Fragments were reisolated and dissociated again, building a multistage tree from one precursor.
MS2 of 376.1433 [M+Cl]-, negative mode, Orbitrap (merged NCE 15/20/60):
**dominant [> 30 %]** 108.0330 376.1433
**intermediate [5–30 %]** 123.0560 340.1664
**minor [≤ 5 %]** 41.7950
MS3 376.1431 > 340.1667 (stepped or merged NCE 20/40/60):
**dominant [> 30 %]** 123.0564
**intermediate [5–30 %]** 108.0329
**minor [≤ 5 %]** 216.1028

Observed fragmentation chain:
C19H23ClN3O3- -(ClH)-> C19H22N3O3-
Which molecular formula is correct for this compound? C19H23N3O3
Translate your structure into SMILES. COc1ccc(NC(=O)NC(CC2CCOC2)c2ccccc2)cn1
